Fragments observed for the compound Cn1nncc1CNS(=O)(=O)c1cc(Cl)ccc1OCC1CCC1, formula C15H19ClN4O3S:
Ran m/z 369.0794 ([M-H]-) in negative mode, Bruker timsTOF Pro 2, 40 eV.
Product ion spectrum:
64.971:6[HO2S-] 82.041:4[C3H4N3-] 83.050:9[C5H7O-] 111.001:30[C6H4Cl-] 125.988:15 126.996:100[C6H4ClO-] 140.999:9 141.983:40 164.998:10 174.962:21[C6H4ClO2S-] 190.958:45[C6H4ClO3S-] 205.968:18[C6H5ClNO3S-] 274.031:9[C11H13ClNO3S-] 301.017:4[C10H10ClN4O3S-] 325.042:41 369.081:13[C15H18ClN4O3S-]
Ion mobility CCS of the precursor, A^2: 182.3
